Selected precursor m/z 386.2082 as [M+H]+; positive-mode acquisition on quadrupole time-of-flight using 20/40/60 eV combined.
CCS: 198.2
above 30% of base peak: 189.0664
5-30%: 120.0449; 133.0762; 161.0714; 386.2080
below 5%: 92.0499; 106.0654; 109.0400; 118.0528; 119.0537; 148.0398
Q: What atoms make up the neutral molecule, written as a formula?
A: C21H27N3O4
Q: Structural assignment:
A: C1(CC(=O)O)CCC2CN(C(=O)c3cn(C)nc3-c3ccc(C)o3)CCC2C1
